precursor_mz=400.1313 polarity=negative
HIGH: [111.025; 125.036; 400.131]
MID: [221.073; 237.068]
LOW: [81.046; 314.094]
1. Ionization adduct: [M-H]-
2. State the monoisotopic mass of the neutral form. 401.1387
3. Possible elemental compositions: C13H28N3O7PS (0.0 ppm), C20H20FN3O5 (-0.3 ppm), C16H25ClN5O3P (+0.6 ppm), C21H18F3N3O2 (+8.6 ppm); 141 CHNOPSFCl formulas within 10 ppm
4. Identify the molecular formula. C20H20FN3O5
5. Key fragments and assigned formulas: 111.025 C6H4FO-
6. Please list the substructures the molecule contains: amide, methoxy, benzene ring, aryl fluoride
7. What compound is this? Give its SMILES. C(CC)(Oc1ccc(F)cc1)C(=O)Nc1nonc1-c1ccc(OC)c(OC)c1
8. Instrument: Bruker timsTOF Pro 2
9. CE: 20 eV
10. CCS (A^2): 188.1
